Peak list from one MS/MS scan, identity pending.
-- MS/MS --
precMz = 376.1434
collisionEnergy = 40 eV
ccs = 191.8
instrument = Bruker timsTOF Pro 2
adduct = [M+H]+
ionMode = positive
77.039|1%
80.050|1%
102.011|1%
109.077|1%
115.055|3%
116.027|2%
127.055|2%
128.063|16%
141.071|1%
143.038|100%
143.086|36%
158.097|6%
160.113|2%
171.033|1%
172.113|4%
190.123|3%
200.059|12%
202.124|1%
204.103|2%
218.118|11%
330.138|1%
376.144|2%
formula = C19H22ClN3O3
smiles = Cc1nn(CC(=O)N2CCC(C(=O)O)(c3ccccc3)CC2)c(C)c1Cl
name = 1-[2-(4-chloro-3,5-dimethyl-1H-pyrazol-1-yl)acetyl]-4-phenylpiperidine-4-carboxylic acid
